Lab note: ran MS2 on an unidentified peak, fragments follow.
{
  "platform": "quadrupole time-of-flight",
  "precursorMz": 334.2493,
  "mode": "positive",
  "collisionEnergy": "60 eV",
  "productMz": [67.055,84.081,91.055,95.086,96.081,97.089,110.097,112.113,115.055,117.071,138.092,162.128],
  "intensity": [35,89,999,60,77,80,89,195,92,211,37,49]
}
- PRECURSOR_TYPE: [M+H]+
- Proposed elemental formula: C19H31N3O2
- Tentative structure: OC(C)(C)C1CCCN1C(=O)NC(Cc1ccccc1)CN(C)C
